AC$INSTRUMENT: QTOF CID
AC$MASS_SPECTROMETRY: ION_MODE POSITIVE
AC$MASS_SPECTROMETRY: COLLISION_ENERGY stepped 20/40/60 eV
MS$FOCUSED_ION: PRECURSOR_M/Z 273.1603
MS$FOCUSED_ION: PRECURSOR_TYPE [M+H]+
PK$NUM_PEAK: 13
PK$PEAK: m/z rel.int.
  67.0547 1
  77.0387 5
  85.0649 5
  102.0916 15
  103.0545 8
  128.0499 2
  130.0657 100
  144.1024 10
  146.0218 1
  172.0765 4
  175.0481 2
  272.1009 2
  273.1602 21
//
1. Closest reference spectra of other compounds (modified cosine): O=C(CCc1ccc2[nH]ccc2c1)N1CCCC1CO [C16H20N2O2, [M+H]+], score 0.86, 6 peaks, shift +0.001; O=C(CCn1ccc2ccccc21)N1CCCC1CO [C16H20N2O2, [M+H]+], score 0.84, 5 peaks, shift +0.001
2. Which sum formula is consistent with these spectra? C16H20N2O2
3. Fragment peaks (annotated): 144.1024 C7H14NO2+, 130.0657 C9H8N+, 102.0916 C5H12NO+, 85.0649 C5H9O+, 77.0387 C6H5+
4. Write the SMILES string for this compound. O=C(CCc1c[nH]c2ccccc12)NC1CCCOC1
